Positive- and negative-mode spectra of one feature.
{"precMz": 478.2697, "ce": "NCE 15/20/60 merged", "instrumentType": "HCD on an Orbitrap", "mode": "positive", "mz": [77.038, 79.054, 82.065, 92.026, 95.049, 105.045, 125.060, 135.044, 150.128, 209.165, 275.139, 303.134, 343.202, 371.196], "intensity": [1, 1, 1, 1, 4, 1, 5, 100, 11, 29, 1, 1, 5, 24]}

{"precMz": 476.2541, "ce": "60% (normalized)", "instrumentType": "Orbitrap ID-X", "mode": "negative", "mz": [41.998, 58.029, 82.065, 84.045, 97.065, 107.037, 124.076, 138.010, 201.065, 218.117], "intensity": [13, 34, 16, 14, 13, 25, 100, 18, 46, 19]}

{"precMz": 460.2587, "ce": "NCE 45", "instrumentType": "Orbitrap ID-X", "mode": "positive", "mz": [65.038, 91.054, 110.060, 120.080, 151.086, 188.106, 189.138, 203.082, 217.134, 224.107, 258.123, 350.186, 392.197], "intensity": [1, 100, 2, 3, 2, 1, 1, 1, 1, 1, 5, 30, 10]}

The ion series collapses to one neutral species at 477.2624 from 478.2697 as [M+H]+; 477.2614 from 476.2541 as [M-H]-; 477.2620 from 460.2587 as [M+H-H2O]+.
What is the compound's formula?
C28H35N3O4
What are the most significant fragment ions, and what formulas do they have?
from the [M-H]- precursor, 124.076 C7H10NO-, 84.045 C4H6NO-, 82.065 C5H8N-, 58.029 C2H4NO-, 41.998 CNO-
What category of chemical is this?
Benzene and substituted derivatives / Benzoic acids and derivatives
Tentative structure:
COc1ccc(C(=O)N(C2CCCC2)C2(C(=O)NCc3ccccc3)CCN(C(C)=O)CC2)cc1
Which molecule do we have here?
1-ACETYL-N-BENZYL-4-(N-CYCLOPENTYL4-METHOXYBENZAMIDO)PIPERIDINE-4-CARBOXAMIDE
